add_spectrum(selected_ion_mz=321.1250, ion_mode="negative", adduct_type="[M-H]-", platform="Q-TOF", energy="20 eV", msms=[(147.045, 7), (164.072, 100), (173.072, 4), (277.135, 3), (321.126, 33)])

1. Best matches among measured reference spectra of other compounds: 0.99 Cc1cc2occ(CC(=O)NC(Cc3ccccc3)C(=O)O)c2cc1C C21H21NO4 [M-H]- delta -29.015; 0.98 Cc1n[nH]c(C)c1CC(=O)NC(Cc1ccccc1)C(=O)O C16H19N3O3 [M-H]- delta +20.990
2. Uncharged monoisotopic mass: 322.1317
3. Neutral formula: C19H18N2O3
4. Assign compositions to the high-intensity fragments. 173.072 C10H9N2O-; 164.072 C9H10NO2-; 147.045 C9H7O2-
5. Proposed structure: O=C(Cc1c[nH]c2ccccc12)NC(Cc1ccccc1)C(=O)O
6. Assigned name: indole-3-acetyl-phenylalanine
